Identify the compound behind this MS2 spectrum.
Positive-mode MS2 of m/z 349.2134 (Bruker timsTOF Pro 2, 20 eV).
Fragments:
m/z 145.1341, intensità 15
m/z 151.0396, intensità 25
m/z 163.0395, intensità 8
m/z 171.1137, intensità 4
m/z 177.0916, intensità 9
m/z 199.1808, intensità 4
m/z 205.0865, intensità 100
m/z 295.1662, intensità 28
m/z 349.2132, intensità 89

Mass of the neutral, [M+H]+ basis: 349.2134 - 1.0073 = 348.2061 Da
Of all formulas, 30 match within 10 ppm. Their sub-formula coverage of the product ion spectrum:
C19H28N2O4 +3.5 ppm, 100%
C17H30F2N2OS +4.1 ppm, 93%
C9H26F2N8O4 +4.6 ppm, 59%
Assigning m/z 177.0916 as C11H13O2+ works for C19H28N2O4; the same peak has no subformula in C17H30F2N2OS.
Scoring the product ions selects C19H28N2O4 (mass error +3.5 ppm, RDBE 7).
Main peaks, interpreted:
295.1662 C15H23N2O4+, loss of C4H6
205.0865 C12H13O3+, loss of C7H16N2O
177.0916 C11H13O2+, loss of C8H16N2O2
151.0396 C8H7O3+, loss of C11H22N2O
145.1341 C7H17N2O+, loss of C12H12O3
This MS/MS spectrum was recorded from COc1ccc(C(=O)N2CCOC(CN(C)C)C2)c(OCC2CC2)c1, which has the formula C19H28N2O4.
Stereoisomers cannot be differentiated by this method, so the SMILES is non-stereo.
